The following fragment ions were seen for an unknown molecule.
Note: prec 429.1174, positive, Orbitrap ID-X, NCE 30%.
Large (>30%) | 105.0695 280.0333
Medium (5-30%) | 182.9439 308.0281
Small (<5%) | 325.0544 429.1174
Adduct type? [M+H]+. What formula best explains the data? C22H25BrN2O2. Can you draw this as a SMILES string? Cc1ccc(CNC(=O)C2(C)CCCN(C(=O)c3cccc(Br)c3)C2)cc1.
